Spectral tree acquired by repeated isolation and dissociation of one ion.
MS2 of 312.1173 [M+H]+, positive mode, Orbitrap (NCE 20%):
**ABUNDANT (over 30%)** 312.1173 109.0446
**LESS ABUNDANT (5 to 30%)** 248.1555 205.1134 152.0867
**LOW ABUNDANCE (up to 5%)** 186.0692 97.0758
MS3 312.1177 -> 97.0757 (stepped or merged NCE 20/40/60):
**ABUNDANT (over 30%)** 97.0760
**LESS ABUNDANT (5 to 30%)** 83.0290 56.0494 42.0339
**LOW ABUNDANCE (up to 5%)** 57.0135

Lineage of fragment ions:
C14H19FN3O2S+ -(C9H10FNO2S)-> C5H9N2+
Formula: C14H18FN3O2S
Smiles: Cc1cc(C)n(CCNS(=O)(=O)Cc2cccc(F)c2)n1
